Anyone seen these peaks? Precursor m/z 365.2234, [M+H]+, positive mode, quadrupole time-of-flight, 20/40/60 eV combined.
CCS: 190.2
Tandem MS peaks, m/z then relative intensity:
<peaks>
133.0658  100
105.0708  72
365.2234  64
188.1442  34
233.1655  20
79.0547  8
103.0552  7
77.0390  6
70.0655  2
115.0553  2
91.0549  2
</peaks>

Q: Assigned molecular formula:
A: C23H28N2O2
Q: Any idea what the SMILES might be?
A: Cc1ccccc1CC1CCCN1CC(=O)NC1CCOc2ccccc21
